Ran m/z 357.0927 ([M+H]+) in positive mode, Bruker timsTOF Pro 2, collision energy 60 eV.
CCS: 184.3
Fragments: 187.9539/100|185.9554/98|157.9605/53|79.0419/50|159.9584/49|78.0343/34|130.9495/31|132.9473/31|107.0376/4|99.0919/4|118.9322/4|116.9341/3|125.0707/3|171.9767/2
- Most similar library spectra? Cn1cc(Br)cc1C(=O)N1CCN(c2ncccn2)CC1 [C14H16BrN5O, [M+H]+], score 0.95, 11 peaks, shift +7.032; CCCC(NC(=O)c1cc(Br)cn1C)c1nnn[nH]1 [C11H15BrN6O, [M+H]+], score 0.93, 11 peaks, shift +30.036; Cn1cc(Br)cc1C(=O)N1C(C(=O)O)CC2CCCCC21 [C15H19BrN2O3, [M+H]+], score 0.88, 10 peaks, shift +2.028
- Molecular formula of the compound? C14H21BrN4O2
- Which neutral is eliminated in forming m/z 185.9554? C8H17N3O
- Unsaturation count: 6
- Functional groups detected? amide, tertiary amine, piperazine, aryl bromide
- Annotated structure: n1(C)cc(Br)cc1C(=O)N1CCN(CC(=O)NCC)CC1
